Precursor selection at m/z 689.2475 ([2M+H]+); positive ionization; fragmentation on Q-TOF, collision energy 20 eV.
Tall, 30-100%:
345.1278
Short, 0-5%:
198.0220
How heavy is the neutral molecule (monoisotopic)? 344.1195
Write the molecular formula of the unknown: C18H20N2O3S
Identify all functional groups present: amide; aniline nitrogen; sulfonamide; benzene ring
SMILES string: CS(=O)(=O)Nc1ccc(C(=O)NCC2(c3ccccc3)CC2)cc1
